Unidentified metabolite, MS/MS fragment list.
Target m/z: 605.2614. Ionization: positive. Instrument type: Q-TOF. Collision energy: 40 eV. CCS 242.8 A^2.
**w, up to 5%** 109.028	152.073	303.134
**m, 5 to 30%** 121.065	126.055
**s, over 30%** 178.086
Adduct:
[2M+H]+
Give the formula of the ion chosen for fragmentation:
C32H37N4O8+
Fragment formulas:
178.086 C10H12NO2+; 126.055 C6H8NO2+; 121.065 C8H9O+
Calculated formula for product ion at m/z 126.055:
C6H8NO2+
Candidate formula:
C16H18N2O4
Predicted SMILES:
Cc1ccc(C(=O)NC(C)c2ccc(OCC(N)=O)cc2)o1
